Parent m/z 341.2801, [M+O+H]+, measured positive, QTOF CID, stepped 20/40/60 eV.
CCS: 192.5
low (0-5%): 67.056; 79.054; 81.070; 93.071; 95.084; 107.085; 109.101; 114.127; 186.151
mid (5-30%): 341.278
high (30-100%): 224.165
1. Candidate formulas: C19H36N2O2 (+0.7 ppm), C12H33FN8O (+5.5 ppm), C17H35F3N2 (+8.2 ppm), C15H32N8 (+9.0 ppm)
2. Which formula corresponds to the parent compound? C19H36N2O2
3. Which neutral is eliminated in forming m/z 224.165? C6H15NO
4. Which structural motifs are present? amide, tertiary amine, piperidine
5. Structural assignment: CCCN(CCC)CCCC(=O)N1CCC2(CCOCC2)CC1
6. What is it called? 4-(dipropylamino)-1-{3-oxa-9-azaspiro[5.5]undecan-9-yl}butan-1-one
